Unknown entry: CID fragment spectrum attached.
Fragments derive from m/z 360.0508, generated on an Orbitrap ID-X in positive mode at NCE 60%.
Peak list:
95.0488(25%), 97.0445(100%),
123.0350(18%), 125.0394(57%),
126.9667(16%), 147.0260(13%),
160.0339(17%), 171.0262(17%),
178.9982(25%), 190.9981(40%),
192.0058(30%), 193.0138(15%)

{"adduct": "[M+H-H2O]+", "neutral_mass": "377.0556", "precursor_ion": "C18H15FNO2S2+", "fragments": "192.0058 C10H8S2+; 190.9981 C10H7S2+; 178.9982 C9H7S2+; 125.0394 C7H6FO+; 97.0445 C6H6F+", "formula": "C18H16FNO3S2", "rdbe": "11", "groups": "amide, alcohol, benzene ring, thiophene, aryl fluoride", "smiles": "O=C(COc1ccccc1F)NCC(O)c1ccc(-c2cccs2)s1"}
